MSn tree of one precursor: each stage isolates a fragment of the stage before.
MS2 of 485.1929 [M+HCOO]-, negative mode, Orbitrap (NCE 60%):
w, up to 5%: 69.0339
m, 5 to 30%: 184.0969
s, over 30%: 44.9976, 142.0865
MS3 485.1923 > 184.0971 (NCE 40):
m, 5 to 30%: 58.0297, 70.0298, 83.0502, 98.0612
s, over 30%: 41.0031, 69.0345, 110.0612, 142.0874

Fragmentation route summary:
C25H29N2O8- -(C16H15NO5)-> C9H14NO3-
- Write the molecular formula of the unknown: C24H28N2O6
- Identified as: 1-(2H-1,3-BENZODIOXOL-5-YL)-2-(4-METHOXYPHENYL)-N-(3-METHOXYPROPYL)-6-OXOPIPERIDINE-3-CARBOXAMIDE
- Structure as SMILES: COCCCNC(=O)C1CCC(=O)N(c2ccc3c(c2)OCO3)C1c1ccc(OC)cc1
